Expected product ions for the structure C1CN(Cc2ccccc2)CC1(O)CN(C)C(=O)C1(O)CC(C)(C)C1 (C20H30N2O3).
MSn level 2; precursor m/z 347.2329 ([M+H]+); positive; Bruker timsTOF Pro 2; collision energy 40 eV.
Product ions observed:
strong (>30%): 172.1129 [C12H14N+] 91.0545 [C7H7+]
medium (5-30%): 221.1657 [C13H21N2O+] 160.1129 [C11H14N+]
weak (<5%): 347.2330 [C20H31N2O3+] 190.1230 [C12H16NO+] 84.0810 [C5H10N+]
CCS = 188.6
